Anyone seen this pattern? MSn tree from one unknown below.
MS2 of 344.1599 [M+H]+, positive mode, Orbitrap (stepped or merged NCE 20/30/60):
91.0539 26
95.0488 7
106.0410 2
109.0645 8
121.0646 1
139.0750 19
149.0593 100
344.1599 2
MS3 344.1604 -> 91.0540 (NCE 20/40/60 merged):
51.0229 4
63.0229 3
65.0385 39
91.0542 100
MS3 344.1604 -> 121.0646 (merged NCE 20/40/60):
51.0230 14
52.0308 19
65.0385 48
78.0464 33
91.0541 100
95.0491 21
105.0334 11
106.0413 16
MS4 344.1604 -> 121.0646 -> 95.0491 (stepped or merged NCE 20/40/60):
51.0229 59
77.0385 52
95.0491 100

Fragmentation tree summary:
C18H22N3O4+ -(C11H15N3O4)-> C7H7+
C18H22N3O4+ -(C10H13N3O3)-> C8H9O+ -(C2H2)-> C6H7O+
Question: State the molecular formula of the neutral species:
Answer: C18H21N3O4
Question: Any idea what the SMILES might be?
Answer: COc1cc(C(=O)N2CCN(C(=O)c3ncoc3C)CC2)ccc1C
